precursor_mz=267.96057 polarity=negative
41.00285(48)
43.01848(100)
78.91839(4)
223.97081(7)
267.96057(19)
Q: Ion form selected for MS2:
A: [M-H]-
Q: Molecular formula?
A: C10H8BrNO3
Q: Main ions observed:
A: 223.97081 C9H7BrNO-; 78.91839 Br-; 43.01848 C2H3O-; 41.00285 C2HO-
Q: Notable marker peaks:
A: 78.91839 = bromide
Q: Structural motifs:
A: carboxylic acid, benzene ring, aryl bromide
Q: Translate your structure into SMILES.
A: O=C(O)C1CC(c2cccc(Br)c2)=NO1
Q: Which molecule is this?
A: 3-(3-bromophenyl)-4,5-dihydroisoxazole-5-carboxylic acid
Q: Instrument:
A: Orbitrap ID-X
Q: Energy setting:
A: NCE 15%
